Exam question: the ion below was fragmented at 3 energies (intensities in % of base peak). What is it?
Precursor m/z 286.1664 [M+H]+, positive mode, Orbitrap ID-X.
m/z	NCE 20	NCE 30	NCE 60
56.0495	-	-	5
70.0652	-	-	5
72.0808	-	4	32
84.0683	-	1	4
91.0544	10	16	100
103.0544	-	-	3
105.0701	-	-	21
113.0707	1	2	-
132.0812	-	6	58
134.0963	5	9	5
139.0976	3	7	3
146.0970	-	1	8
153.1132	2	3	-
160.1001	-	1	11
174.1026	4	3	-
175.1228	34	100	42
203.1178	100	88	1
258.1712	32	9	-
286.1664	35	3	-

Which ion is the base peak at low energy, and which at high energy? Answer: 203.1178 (C12H15N2O+) and 91.0544 (C7H7+), respectively.
fragments	258.1712 C14H20N5+, 203.1178 C12H15N2O+, 175.1228 C11H15N2+, 160.1001 C10H12N2+, 132.0812 C9H10N+, 105.0701 C8H9+, 91.0544 C7H7+, 72.0808 C4H10N+
formula	C15H19N5O
smiles	Cn1ncnc1CN1CCN(Cc2ccccc2)C(=O)C1
